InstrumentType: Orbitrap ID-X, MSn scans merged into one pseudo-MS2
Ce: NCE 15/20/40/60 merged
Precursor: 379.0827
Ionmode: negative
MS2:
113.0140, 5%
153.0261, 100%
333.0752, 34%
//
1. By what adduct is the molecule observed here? [M+HCOO]-
2. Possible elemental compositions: C12H16ClFN4O4 (+0.3 ppm), C16H10F4N4 (+1.0 ppm), C12H15F5O5 (+1.6 ppm), C9H17ClF2N4O5 (-3.2 ppm); 46 CHNOPSFCl formulas within 5 ppm
3. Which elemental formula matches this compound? C16H10F4N4
4. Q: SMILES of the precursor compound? Fc1cc(F)cc(Nc2ccnc(Nc3cc(F)cc(F)c3)n2)c1
